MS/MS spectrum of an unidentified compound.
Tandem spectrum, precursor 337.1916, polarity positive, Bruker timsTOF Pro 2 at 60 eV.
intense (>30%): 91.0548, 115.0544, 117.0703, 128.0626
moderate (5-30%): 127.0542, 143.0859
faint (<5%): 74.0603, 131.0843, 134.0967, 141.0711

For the [M+H]+ case the neutral comes to 337.1916 - 1.0073 = 336.1843 Da.
Of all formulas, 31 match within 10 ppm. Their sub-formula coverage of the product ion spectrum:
C21H24N2O2 +1.6 ppm, 98%
C18H25FN2O3 -1.8 ppm, 99%
C14H21FN8O +6.2 ppm, 99%
C18H28N2O2S -8.4 ppm, 98%
C17H20N8 +9.6 ppm, 97%
Tied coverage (C21H24N2O2 / C18H25FN2O3). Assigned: C21H24N2O2 | +1.6 ppm | RDBE 11
Fragment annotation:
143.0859 C11H11+, loss of C10H14N2O2
141.0711 C11H9+, loss of C10H16N2O2
134.0967 C9H12N+, loss of C12H13NO2
128.0626 C10H8+, loss of C11H17N2O2
127.0542 C10H7+, loss of C11H18N2O2
117.0703 C9H9+, loss of C12H16N2O2
115.0544 C9H7+, loss of C12H18N2O2
91.0548 C7H7+, loss of C14H18N2O2; benzyl/tropylium
74.0603 C3H8NO+, loss of C18H17NO
Suggested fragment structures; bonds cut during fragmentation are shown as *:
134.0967 *NC1CC1c1ccccc1
117.0703 *C1CC1c1ccccc1
115.0544 *C1CC1c1ccccc1
Formula C21H24N2O2 - structure C1(c2ccccc2)CC(NC(=O)NC2CC2c2ccccc2)CCO1.
